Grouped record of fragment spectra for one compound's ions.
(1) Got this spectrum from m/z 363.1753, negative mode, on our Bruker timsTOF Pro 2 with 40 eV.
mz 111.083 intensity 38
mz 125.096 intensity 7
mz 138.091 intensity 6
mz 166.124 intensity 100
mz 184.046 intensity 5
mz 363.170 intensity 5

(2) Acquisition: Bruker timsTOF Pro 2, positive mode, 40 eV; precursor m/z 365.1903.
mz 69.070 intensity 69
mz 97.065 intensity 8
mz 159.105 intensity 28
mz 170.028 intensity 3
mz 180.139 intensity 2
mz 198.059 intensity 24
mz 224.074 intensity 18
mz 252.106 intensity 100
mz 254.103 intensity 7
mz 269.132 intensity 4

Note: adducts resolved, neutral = 364.1826 from 363.1753 as [M-H]-, 364.1830 from 365.1903 as [M+H]+.
Q: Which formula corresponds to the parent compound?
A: C19H28N2O3S
Q: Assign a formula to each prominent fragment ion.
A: from the [M-H]- precursor, 166.124 C10H16NO-, 138.091 C8H12NO-, 125.096 C8H13O-, 111.083 C7H11O-
Q: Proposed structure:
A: CCS(=O)(=O)c1ccc(N2CCC(NC(=O)C3CCCC3)CC2)cc1
Q: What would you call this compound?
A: N-{1-[4-(ethanesulfonyl)phenyl]piperidin-4-yl}cyclopentanecarboxamide
